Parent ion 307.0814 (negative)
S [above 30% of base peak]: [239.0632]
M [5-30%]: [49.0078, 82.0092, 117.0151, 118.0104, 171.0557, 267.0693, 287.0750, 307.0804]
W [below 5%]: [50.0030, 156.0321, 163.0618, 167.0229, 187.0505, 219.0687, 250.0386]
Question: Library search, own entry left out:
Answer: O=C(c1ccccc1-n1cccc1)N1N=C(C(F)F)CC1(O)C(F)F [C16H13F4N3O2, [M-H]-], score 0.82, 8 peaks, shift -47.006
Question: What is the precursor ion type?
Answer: [M-H]-
Question: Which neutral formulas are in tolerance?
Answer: C13H22Cl2N2S (+2.0 ppm), C11H12F4N4O2 (-3.1 ppm), C12H16F3N2O2P (-4.8 ppm); 27 CHNOPSFCl formulas within 5 ppm
Question: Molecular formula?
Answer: C11H12F4N4O2
Question: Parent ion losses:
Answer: FH (hydrogen fluoride) to 287.0750
Question: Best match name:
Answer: [3,5-bis(difluoromethyl)-5-hydroxy-4,5-dihydro-1H-pyrazol-1-yl](1,5-dimethyl-1H-pyrazol-3-yl)methanone
Question: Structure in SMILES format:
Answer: Cc1cc(C(=O)N2N=C(C(F)F)CC2(O)C(F)F)nn1C
Question: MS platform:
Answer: Orbitrap ID-X
Question: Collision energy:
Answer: stepped or merged NCE 20/30/60
